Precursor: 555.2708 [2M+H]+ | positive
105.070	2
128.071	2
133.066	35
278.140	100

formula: C15H19NO4
fragments: 278.140 C15H20NO4+; 133.066 C9H9O+
smiles: Cc1ccc(C(=O)N2CCC(O)(C(=O)O)CC2)cc1C
instrument: Bruker timsTOF Pro 2
collision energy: 40 eV
ccs: 237.6
